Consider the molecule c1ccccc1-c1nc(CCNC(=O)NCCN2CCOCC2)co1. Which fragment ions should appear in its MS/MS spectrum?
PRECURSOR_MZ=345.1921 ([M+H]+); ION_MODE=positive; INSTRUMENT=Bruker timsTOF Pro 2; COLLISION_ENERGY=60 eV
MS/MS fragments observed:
- BIG PEAKS [>30%]: 114.092 [C6H12NO+], 240.175
- MID-SIZE PEAKS [5-30%]: 70.066 [C4H8N+], 104.050, 105.034, 117.071, 157.099 [C7H13N2O2+]
CCS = 179.7
